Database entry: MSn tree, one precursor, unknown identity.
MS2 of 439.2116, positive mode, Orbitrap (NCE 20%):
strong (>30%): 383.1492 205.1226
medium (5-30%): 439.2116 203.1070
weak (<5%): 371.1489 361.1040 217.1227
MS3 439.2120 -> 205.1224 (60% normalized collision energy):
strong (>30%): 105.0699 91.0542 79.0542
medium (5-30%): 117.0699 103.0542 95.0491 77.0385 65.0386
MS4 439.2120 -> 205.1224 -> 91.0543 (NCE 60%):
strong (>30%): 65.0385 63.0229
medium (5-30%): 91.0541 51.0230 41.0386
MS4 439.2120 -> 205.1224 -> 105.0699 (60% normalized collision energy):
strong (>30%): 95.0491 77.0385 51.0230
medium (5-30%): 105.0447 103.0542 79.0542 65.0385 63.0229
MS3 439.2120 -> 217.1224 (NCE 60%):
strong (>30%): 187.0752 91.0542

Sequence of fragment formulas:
C26H31O6+ -(C13H14O4)-> C13H17O2+ -(C6H10O2)-> C7H7+
C26H31O6+ -(C13H14O4)-> C13H17O2+ -(C5H8O2)-> C8H9+
C26H31O6+ -(C12H14O4)-> C14H17O2+
1. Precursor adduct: [M+H]+
2. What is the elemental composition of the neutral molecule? C26H30O6
3. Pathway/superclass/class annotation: Shikimates and Phenylpropanoids / Isoflavonoids / Isoflavanones
4. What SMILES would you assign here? C=CC(C)(C)c1cc(C2COc3cc(O)c(CC=C(C)C)c(O)c3C2=O)c(OC)cc1O
5. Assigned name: Tomentosanol A
6. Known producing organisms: Sophora tonkinensis, Sophora tomentosa
